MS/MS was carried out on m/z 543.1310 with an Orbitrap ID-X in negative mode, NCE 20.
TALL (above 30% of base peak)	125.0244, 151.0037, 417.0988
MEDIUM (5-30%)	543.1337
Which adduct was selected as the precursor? [M-H]-. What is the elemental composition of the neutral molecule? C30H24O10. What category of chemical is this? Phenylpropanoids and polyketides > Flavonoids > Biflavonoids and polyflavonoids. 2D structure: O=C1c2c(O)cc(O)cc2OC(c2ccc(O)cc2)C1c1c(O)cc(O)c2c1OC(c1ccc(O)cc1)C(O)C2.
